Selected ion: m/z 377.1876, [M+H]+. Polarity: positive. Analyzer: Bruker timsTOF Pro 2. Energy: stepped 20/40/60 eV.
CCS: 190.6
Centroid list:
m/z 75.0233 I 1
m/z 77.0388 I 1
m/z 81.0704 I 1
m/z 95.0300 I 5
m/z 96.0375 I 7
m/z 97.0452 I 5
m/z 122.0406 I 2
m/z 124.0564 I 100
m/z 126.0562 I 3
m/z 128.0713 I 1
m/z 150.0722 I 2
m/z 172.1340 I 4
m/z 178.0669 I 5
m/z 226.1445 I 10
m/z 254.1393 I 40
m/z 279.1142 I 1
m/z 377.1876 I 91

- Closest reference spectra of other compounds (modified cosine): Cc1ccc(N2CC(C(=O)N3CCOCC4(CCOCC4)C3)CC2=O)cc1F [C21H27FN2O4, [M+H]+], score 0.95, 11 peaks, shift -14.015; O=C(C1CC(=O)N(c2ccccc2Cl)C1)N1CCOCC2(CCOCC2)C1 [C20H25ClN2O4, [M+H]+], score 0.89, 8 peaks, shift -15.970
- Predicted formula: C20H25FN2O4
- Proposed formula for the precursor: C20H26FN2O4+
- Fragment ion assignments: 254.1393 C13H20NO4+; 178.0669 C10H9FNO+; 172.1340 C9H18NO2+; 124.0564 C7H7FN+; 97.0452 C6H6F+; 96.0375 C6H5F+; 95.0300 C6H4F+
- Candidate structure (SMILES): c1cc(N2CC(C(=O)N3CCOCC4(CCOCC4)C3)CC2=O)ccc1F
